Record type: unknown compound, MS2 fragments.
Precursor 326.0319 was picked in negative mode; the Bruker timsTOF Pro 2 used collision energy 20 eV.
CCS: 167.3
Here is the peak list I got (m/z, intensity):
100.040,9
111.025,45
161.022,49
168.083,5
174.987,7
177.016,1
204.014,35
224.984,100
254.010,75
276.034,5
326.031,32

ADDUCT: [M-H]-
PRECURSOR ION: C11H11F3NO5S-
FORMULA: C11H12F3NO5S
SMILES: CC(C(=O)O)N(C)S(=O)(=O)c1cc(F)ccc1OC(F)F
